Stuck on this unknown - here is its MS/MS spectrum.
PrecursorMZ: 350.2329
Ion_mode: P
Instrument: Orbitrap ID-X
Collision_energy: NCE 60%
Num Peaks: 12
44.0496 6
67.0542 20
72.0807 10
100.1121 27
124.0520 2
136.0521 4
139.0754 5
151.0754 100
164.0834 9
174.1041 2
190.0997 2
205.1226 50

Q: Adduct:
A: [M+H]+
Q: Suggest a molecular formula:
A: C20H31NO4
Q: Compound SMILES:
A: CCN(CC)CCOC(=O)C1(c2ccc(OC)c(OC)c2)CCCC1
